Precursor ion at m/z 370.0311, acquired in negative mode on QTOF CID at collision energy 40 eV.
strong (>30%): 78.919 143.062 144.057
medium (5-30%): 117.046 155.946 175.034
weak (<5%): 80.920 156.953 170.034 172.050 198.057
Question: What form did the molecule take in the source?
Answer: [M-H]-
Question: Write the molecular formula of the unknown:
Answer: C16H14BrN5O
Question: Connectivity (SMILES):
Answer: CC(NC(=O)c1cncc(Br)c1)c1ccc(-n2cncn2)cc1
